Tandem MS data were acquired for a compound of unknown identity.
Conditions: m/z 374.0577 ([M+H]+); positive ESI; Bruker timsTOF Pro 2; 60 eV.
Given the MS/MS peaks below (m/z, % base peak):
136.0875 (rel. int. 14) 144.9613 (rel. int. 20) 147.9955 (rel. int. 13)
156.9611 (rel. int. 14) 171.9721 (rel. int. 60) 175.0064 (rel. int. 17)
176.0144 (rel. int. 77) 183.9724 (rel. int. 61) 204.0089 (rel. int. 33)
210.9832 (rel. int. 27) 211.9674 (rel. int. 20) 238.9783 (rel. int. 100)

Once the [M+H]+ adduct is accounted for, M = 374.0577 - 1.0073 = 373.0504 Da.
Exam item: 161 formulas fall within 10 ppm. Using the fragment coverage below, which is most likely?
C12H10ClF2N7O3 +0.7 ppm, 100%
C11H10F2N7O4P +1.1 ppm, 100%
C14H12N7O2PS -1.8 ppm, 100%
C17H13Cl2N5O +1.9 ppm, 100%
Result: C17H13Cl2N5O (+1.9 ppm, RDBE 13). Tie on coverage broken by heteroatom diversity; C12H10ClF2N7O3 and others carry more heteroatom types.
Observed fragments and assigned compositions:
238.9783 C10H5Cl2N2O+, loss of C7H9N3
210.9832 C9H5Cl2N2+, loss of C8H9N3O
175.0064 C9H4ClN2+, loss of C8H10ClN3O
144.9613 C6H3Cl2+, loss of C11H11N5O
136.0875 C7H10N3+, loss of C10H4Cl2N2O
Fragment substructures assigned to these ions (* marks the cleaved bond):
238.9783 *C(=O)c1cnn(-c2ccc(Cl)cc2Cl)c1
210.9832 *c1cnn(-c2ccc(Cl)cc2Cl)c1
144.9613 *c1ccc(Cl)cc1Cl
136.0875 *Nc1cnc(C2CC2)nc1
Spectrum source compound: c1nc(C2CC2)ncc1NC(=O)c1cnn(-c2ccc(Cl)cc2Cl)c1, C17H13Cl2N5O.
